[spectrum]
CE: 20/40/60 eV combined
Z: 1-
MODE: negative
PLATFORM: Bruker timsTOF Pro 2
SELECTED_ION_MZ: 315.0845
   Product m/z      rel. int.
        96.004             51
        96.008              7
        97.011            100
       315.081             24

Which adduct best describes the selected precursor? [M-H]-
Formula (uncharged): C13H20N2O3S2
Fragment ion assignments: 97.011 C5H5S-, 96.004 C5H4S-
Give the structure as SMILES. CCS(=O)(=O)N1CCC(NC(=O)Cc2cccs2)CC1
